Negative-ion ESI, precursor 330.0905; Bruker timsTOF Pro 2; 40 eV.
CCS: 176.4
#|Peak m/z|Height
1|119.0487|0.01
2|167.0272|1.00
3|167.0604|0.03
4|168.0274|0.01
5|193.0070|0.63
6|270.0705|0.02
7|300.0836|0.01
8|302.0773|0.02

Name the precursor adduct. [M-H]-
Neutral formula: C18H18ClNO3
SMILES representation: O=C(Cc1cc(Cl)cc2c1OCC2)NC(CO)c1ccccc1
